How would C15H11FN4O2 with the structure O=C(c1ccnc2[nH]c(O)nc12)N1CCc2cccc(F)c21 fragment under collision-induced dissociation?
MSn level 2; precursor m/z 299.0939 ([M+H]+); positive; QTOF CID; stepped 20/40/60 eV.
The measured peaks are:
79.0300 6; 106.0407 65; 107.0317 8; 119.0246 7 = C6H3N2O+; 134.0355 9; 138.0720 10 = C8H9FN+; 162.0305 100 = C7H4N3O2+; 180.0409 3; 299.0948 59 = C15H12FN4O2+
